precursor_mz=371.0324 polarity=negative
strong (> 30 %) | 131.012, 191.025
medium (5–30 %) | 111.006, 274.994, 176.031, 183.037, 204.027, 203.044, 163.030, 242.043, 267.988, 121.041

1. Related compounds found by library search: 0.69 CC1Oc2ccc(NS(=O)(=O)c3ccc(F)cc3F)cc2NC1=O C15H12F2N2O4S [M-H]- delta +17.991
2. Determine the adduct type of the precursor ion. [M-H]-
3. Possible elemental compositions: C15H11F3N2O4S (+1.4 ppm), C17H9F5O4 (-6.5 ppm), C9H20Cl2F2N4OS2 (-7.2 ppm); 197 CHNOPSFCl formulas within 10 ppm
4. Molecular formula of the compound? C15H11F3N2O4S
5. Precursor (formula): C15H10F3N2O4S-
6. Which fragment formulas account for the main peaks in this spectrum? 131.012 C6H2F3-; 121.041 C6H5N2O-; 111.006 C6HF2-
7. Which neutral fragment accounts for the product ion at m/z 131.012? C9H8N2O4S
8. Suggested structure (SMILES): CC1Oc2ccc(NS(=O)(=O)c3ccc(F)c(F)c3F)cc2NC1=O
9. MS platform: Bruker timsTOF Pro 2
10. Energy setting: 60 eV
11. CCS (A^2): 176.9
